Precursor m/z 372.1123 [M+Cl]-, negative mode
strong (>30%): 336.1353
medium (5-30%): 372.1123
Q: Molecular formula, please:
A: C19H19N3O3
Q: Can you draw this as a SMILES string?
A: Cc1ccc(C(=O)NCCCNc2cc(=O)oc3ccccc23)cn1
Q: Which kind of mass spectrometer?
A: Orbitrap ID-X
Q: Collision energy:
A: 20% (normalized)
